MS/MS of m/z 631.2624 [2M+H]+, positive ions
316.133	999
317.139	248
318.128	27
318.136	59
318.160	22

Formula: C14H17N7S
Fragments: 316.133 C14H18N7S+
Instrument: Bruker timsTOF Pro 2
Collision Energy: 20 eV
Ccs: 278.5
